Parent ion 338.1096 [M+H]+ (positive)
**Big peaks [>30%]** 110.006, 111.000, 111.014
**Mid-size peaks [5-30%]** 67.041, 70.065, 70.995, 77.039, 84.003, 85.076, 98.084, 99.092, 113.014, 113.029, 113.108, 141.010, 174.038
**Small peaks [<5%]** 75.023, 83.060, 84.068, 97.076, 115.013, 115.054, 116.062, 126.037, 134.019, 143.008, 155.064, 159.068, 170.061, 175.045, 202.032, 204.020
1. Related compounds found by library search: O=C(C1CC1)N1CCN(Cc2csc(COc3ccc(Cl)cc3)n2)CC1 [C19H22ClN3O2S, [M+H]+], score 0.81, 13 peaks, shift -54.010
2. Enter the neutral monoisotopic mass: 337.1016
3. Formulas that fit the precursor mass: C10H19ClF3N3O4 (+2.1 ppm), C16H20ClN3OS (+2.3 ppm), C10H16FN5O7 (-3.1 ppm), C13H18ClF2N3O3 (+5.5 ppm), C9H17ClFN9S (+6.8 ppm); 75 CHNOPSFCl formulas within 10 ppm
4. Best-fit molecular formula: C16H20ClN3OS
5. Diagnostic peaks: 77.039 = phenyl
6. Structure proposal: CC1CN(Cc2csc(COc3ccc(Cl)cc3)n2)CCN1
7. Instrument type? Bruker timsTOF Pro 2
8. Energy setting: 60 eV
9. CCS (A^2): 172.6
